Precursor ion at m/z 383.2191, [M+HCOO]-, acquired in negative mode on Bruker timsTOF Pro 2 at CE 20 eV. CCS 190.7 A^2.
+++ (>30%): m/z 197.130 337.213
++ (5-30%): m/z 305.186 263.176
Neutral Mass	338.2206
Formula	C18H30N2O4
Fragments	337.213 C18H29N2O4-, 305.186 C17H25N2O3-, 263.176 C15H23N2O2-, 197.130 C10H17N2O2-
Smiles	COC(=O)CC1(NC(=O)C(C)NC(=O)C2CCCCC2)CCCC1
